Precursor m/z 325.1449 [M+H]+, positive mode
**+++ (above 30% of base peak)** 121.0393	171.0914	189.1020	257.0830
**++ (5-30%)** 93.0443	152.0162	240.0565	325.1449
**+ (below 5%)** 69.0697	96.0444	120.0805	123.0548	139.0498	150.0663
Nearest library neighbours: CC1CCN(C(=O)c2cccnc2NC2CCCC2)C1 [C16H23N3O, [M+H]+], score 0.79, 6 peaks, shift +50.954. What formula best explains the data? C18H17FN4O. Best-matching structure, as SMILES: Fc1cccc(-c2noc(-c3cccnc3NC3CCCC3)n2)c1. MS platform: Orbitrap ID-X. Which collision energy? stepped or merged NCE 20/30/60.
